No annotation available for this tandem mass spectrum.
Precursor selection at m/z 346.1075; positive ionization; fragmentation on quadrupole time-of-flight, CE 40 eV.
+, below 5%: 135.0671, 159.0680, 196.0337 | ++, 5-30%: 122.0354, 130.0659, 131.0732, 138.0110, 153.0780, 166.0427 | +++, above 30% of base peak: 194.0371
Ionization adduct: [M+H]+
Formula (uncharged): C16H16ClN5O2
Which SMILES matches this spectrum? CNC(=O)c1ccc(NC2CC(=O)N(c3ccccc3Cl)C2)nn1
